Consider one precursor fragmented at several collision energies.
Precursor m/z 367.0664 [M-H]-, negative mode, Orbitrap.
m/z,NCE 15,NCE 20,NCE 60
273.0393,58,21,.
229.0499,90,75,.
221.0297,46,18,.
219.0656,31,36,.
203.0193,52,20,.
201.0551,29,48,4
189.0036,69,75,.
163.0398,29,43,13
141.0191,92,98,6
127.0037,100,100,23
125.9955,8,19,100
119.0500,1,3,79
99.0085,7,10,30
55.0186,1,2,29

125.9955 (C5H2O4-) becomes the base peak at high energy, while 127.0037 (C5H3O4-) holds that role at low energy.
Q: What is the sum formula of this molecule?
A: C16H16O10
Q: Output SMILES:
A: COC(=O)C(O)(CC(=O)O)C(OC(=O)C=Cc1ccc(O)cc1)C(=O)O
